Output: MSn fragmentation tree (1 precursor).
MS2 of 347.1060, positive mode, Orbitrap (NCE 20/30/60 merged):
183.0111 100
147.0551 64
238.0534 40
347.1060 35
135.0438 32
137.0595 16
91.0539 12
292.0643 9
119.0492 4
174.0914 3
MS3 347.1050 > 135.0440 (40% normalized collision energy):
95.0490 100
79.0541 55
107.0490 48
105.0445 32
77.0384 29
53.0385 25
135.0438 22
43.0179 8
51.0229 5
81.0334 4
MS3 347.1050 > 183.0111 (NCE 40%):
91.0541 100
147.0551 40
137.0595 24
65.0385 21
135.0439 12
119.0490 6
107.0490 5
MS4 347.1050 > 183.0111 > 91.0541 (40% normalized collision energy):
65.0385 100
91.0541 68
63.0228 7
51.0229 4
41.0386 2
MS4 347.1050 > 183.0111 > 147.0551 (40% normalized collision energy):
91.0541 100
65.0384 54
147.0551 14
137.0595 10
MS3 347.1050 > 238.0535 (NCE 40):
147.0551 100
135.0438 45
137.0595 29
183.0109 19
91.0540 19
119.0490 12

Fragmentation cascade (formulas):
C17H19N2O4S+ -(C9H12N2O)-> C8H7O3S+ -(CO3S)-> C7H7+
C17H19N2O4S+ -(C6H7NO)-> C11H12NO3S+
adduct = [M+H]+
formula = C17H18N2O4S
smiles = C1COc2ccc(S(=O)(=O)N3CC(Oc4ccnc(C)c4)C3)cc21
name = 4-{[1-(2,3-dihydro-1-benzofuran-5-sulfonyl)azetidin-3-yl]oxy}-2-methylpyridine
